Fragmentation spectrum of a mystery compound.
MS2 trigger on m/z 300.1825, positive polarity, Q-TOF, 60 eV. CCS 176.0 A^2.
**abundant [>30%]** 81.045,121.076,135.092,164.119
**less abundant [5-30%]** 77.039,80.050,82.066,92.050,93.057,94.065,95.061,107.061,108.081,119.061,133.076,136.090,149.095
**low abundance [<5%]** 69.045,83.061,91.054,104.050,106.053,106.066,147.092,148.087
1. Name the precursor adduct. [M+H]+
2. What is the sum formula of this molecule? C16H21N5O
3. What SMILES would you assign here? O=C(CN1CCCC(c2ccn[nH]2)C1)NCc1ccccn1
